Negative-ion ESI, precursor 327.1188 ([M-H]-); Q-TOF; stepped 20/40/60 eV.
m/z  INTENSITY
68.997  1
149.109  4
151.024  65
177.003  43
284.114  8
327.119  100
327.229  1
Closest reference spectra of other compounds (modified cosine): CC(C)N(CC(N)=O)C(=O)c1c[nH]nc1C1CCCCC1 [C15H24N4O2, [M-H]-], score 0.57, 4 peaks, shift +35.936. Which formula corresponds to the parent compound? C13H15F3N6O. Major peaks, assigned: 177.003 C4F3N4O-, 151.024 C3H2F3N4-, 149.109 C9H13N2-. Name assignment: 3-cyclohexyl-N-[5-(trifluoromethyl)-4H-1,2,4-triazol-3-yl]-1H-pyrazole-5-carboxamide. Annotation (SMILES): O=C(Nc1nnc(C(F)(F)F)[nH]1)c1cc(C2CCCCC2)n[nH]1.
